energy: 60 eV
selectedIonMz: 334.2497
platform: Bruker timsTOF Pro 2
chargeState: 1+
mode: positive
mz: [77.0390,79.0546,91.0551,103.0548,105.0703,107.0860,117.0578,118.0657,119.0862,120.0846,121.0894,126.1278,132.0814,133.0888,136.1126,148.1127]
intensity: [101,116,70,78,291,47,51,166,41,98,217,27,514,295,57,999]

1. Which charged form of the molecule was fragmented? [M+H]+
2. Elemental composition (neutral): C19H31N3O2
3. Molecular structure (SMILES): CCC1(CO)CCN(C(=O)NCc2ccc(C)cc2N(C)C)CC1
